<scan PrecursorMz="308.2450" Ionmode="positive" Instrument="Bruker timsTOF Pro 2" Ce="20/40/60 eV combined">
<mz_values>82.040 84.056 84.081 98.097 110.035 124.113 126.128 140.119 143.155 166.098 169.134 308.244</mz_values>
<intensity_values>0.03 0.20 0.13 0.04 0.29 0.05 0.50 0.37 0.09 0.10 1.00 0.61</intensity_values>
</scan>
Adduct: [M+H]+
Formula: C16H29N5O
Smiles: CCCN1CCC(NC(=O)Nc2ccnn2C(C)CC)CC1
Name: 3-[1-(butan-2-yl)-1H-pyrazol-5-yl]-1-(1-propylpiperidin-4-yl)urea
